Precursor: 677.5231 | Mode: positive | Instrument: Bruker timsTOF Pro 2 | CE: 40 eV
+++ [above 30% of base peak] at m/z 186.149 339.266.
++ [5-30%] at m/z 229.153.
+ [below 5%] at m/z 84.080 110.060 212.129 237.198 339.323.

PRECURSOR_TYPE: [2M+H]+
Monoisotopic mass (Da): 338.2569
Which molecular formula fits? C19H34N2O3
Fragment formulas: 339.266 C19H35N2O3+; 237.198 C14H25N2O+; 229.153 C11H21N2O3+; 212.129 C11H18NO3+; 186.149 C10H20NO2+; 110.060 C6H8NO+
Substructure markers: 84.080 = tetrahydropyridinium (piperidine type)
Any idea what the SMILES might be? CCC1CCCCC1NC(=O)N1CCC(OCC2CCOC2)CC1
